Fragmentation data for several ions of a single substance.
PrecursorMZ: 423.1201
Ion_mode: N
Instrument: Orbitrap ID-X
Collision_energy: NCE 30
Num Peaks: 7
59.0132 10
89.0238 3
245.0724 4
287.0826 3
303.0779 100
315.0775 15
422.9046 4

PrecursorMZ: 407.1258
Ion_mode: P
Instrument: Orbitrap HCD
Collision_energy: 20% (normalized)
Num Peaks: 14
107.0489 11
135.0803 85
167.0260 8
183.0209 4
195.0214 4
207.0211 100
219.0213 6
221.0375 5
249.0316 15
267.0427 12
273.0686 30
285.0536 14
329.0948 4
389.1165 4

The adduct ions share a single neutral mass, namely 424.1274 from 423.1201 as [M-H]-, 424.1291 from 407.1258 as [M+H-H2O]+.
Provide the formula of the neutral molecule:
C21H25ClO7
Give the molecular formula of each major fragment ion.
from the [M-H]- precursor, 315.0775 C18H16ClO3-; 303.0779 C17H16ClO3-; 287.0826 C17H16ClO2-; 245.0724 C15H14ClO-; 59.0132 C2H3O2-
Known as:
Dapagliflozin impurity
Annotation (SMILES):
CCOc1ccc(Cc2cc(C3(O)OC(CO)C(O)C(O)C3O)ccc2Cl)cc1
